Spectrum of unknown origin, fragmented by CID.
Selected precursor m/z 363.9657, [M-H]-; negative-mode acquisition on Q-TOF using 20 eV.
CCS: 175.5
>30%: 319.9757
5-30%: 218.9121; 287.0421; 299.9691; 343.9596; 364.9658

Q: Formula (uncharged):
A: C12H13BrFNO4S
Q: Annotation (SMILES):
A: O=C(O)C1CCCN(S(=O)(=O)c2ccc(Br)cc2F)C1
